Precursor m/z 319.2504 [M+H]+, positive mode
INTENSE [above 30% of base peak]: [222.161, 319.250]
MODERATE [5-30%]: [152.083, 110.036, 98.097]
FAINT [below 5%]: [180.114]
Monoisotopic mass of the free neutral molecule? 318.2420. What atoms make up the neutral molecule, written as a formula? C18H30N4O. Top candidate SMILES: CC1=CCCN(C(=O)Nc2cnn(CCC(C)C)c2C(C)C)C1. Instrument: Bruker timsTOF Pro 2. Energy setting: stepped 20/40/60 eV.
